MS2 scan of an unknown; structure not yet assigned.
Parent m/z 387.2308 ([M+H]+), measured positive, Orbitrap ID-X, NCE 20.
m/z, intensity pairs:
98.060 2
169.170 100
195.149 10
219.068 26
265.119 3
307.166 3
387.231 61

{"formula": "C20H27FN6O", "smiles": "CN1CCC(C2CCN(C(=O)NCc3nc(-c4ccc(F)cc4)n[nH]3)C2)CC1"}
